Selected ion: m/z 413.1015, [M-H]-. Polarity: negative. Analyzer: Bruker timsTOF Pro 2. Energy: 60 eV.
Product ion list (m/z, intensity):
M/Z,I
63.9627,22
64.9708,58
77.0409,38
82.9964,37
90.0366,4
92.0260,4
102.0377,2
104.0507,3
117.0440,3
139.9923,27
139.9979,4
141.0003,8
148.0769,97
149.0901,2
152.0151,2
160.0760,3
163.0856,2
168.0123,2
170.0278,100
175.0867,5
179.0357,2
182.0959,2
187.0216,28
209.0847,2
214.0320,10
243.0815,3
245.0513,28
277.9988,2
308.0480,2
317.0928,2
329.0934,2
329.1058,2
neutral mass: 414.1072
precursor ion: C21H21N2O3S2-
formula: C21H22N2O3S2
rdbe: 12
smiles: CCN(Cc1cccs1)C(=O)c1cccc(S(=O)(=O)NCc2ccccc2)c1
